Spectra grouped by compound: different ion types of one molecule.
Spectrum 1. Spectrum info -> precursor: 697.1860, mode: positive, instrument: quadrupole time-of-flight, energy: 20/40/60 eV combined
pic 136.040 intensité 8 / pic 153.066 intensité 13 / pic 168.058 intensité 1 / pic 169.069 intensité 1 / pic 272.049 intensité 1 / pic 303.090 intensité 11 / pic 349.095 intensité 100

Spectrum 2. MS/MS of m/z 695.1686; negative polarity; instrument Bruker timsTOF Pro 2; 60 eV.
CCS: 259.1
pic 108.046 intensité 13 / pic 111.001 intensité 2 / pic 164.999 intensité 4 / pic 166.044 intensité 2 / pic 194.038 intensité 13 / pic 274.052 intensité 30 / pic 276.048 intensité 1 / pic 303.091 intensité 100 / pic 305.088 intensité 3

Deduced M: 348.0894 from 697.1860 as [2M+H]+, 348.0879 from 695.1686 as [2M-H]-.
- What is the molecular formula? C17H17ClN2O4
- Annotate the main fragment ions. from the [2M-H]- precursor, 303.091 C16H16ClN2O2-, 194.038 C10H9ClNO-, 108.046 C6H6NO-
- Structure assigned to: 2-(4-chlorophenyl)-2-[(1-methyl-6-oxo-1,6-dihydropyridin-3-yl)formamido]butanoic acid
- What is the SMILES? CCC(NC(=O)c1ccc(=O)n(C)c1)(C(=O)O)c1ccc(Cl)cc1
